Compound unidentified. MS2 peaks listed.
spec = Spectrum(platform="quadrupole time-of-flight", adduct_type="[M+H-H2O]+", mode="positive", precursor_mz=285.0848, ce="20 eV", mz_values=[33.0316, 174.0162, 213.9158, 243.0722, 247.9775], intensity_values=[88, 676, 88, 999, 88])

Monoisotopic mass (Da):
302.0878
Identify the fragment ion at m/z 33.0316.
CH5O+
What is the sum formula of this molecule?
C13H13F3N2O3
Molecular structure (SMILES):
O=C(O)CC1CCCN1C(=O)c1ncccc1C(F)(F)F
